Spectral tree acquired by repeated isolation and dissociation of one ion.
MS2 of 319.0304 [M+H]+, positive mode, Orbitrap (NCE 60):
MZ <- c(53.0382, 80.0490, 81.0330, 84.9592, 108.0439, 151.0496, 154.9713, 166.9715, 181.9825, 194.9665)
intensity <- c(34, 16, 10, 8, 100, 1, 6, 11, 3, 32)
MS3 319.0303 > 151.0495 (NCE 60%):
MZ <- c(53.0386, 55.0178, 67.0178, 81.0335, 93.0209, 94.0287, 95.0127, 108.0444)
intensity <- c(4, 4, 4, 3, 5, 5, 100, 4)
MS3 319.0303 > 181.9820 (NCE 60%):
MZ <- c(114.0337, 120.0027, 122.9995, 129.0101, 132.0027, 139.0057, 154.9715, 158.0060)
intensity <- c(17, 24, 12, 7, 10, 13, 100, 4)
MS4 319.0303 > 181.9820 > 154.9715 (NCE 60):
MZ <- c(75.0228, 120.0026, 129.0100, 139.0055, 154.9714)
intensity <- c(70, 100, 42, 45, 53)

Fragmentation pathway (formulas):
C15H12ClN2O2S+ -(C8H5ClS)-> C7H7N2O2+
C15H12ClN2O2S+ -(C7H7NO2)-> C8H5ClNS+ -(CHN)-> C7H4ClS+
formula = C15H11ClN2O2S
smiles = c1(C(C)=NNC(=O)c2sc3ccccc3c2Cl)ccco1
name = 3-chloro-N'-[1-(2-furyl)ethylidene]-1-benzothiophene-2-carbohydrazide
